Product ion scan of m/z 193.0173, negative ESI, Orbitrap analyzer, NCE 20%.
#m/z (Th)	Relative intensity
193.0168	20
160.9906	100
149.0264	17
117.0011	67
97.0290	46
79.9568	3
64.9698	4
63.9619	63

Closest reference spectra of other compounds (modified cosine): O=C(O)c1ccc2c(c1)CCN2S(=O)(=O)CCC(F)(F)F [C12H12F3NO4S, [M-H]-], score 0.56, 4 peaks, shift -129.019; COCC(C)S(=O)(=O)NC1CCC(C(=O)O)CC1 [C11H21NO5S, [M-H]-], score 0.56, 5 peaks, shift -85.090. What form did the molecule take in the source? [M-H]-. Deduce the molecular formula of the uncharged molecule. C6H10O5S. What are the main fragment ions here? 160.9906 C5H5O4S-, 149.0264 C5H9O3S-, 117.0011 C4H5O2S-, 97.0290 C5H5O2-, 79.9568 O3S-, 64.9698 HO2S-, 63.9619 O2S-. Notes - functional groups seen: carboxylic acid; sulfone; methoxy. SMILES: COC1(C(=O)O)CCS(=O)(=O)C1.
